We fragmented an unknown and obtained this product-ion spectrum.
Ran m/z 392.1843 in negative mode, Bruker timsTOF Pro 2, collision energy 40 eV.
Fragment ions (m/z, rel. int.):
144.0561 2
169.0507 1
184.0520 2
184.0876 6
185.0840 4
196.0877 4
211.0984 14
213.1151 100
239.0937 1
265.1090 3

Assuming [M-H]-, what neutral mass results? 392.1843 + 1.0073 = 393.1916 Da.
Elemental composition C20H23N7O2 (+0.6 ppm, RDBE 13), picked from 76 formulas within 10 ppm.
Interpreting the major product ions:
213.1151 C12H13N4-, loss of C8H9N3O2
211.0984 C12H11N4-, loss of C8H11N3O2
196.0877 C12H10N3-, loss of C8H12N4O2
185.0840 C10H9N4-, loss of C10H13N3O2
184.0876 C11H10N3-, loss of C9H12N4O2
Product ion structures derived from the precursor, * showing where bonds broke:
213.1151 *N1CCCC1c1nc(-c2ccccc2)n[nH]1
211.0984 *N1CCCC1c1nc(-c2ccccc2)n[nH]1
196.0877 *CCCC(*)c1nc(-c2ccccc2)n[nH]1
184.0876 *CCC(*)c1nc(-c2ccccc2)n[nH]1
Confirmed: CC1(Cn2cc(C(=O)N3CCCC3c3nc(-c4ccccc4)n[nH]3)nn2)COC1 (C20H23N7O2).
